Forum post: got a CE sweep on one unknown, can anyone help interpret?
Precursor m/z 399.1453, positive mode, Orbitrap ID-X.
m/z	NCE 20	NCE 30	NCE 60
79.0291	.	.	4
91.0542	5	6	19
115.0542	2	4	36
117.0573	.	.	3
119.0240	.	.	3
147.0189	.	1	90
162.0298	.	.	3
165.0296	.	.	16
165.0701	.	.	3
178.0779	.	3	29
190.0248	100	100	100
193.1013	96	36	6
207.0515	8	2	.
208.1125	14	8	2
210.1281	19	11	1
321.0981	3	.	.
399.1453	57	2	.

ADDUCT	[M+H]+
FRAGMENTS	210.1281 C15H16N+; 208.1125 C15H14N+; 193.1013 C15H13+; 190.0248 C8H4N3O3+; 178.0779 C14H10+; 147.0189 C7H3N2O2+; 115.0542 C9H7+; 91.0542 C7H7+
FORMULA	C23H18N4O3
SMILES	C(=O)(c1cnc2[nH]c(=O)[nH]c(=O)c2c1)N1Cc2ccccc2C(c2ccccc2)C1
